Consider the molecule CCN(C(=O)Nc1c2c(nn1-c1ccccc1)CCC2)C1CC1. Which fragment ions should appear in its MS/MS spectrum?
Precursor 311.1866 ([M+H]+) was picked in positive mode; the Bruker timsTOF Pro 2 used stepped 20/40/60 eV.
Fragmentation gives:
86.0968	5	C5H12N+
156.0710	4
157.0766	10	C10H9N2+
158.0842	6	C10H10N2+
170.0725	4	C10H8N3+
181.0765	5	C12H9N2+
182.0835	5	C12H10N2+
183.0914	11	C12H11N2+
224.0825	5	C13H10N3O+
226.0981	100	C13H12N3O+
311.1870	20	C18H23N4O+
Ion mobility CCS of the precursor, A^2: 175.6
